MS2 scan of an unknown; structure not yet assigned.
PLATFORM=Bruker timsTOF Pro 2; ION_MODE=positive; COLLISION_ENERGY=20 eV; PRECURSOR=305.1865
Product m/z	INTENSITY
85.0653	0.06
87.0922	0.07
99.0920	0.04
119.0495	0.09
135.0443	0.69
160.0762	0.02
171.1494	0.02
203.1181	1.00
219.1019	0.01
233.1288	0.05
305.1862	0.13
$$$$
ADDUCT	[M+H]+
FORMULA	C17H24N2O3
RDBE	7
GROUPS	amide, secondary amine, benzene ring, piperazine
SMILES	C1COCCC1OCc1ccccc1C(=O)N1CCNCC1
